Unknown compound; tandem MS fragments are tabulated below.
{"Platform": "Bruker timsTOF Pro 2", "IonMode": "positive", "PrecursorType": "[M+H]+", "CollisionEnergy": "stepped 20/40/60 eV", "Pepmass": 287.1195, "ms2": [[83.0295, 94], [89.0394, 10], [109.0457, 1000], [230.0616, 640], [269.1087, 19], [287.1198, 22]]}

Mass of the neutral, [M+H]+ basis: 287.1195 - 1.0073 = 286.1122 Da
31 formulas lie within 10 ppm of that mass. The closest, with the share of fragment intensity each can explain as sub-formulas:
C16H15FN2O2 +1.6 ppm, 100%
C11H15F5N2O +6.2 ppm, 100%
C9H12F2N8O +7.0 ppm, 100%
Tied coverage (C16H15FN2O2 / C11H15F5N2O). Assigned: C16H15FN2O2 | +1.6 ppm | RDBE 10
Proposed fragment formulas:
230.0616 C13H9FNO2+, loss of C3H7N
109.0457 C7H6F+, loss of C9H10N2O2; fluorobenzyl
This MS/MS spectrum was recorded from O=C(NC1CC1)c1cccnc1OCc1ccccc1F, which has the formula C16H15FN2O2.
